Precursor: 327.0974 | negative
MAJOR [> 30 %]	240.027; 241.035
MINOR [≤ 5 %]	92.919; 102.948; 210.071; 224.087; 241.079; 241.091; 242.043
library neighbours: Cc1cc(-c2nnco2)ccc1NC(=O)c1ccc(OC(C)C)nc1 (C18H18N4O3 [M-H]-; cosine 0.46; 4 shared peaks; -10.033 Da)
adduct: [M-H]-
formula: C18H17FN2OS
smiles: CC(=O)NCCSc1c(-c2ccc(F)cc2)[nH]c2ccccc12
instrument: Orbitrap ID-X
collision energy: 60% (normalized)
